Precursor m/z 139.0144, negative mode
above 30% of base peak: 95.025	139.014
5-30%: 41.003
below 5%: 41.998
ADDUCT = [M-H]-
CANDIDATE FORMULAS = C3H6F2N2S (-2.1 ppm), C5H4N2O3 (-3.7 ppm)
FORMULA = C5H4N2O3
GROUPS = carboxylic acid, pyrimidine
SMILES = O=C(O)c1cnc[nH]c1=O
INSTRUMENT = Orbitrap ID-X
COLLISION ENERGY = merged NCE 20/30/60
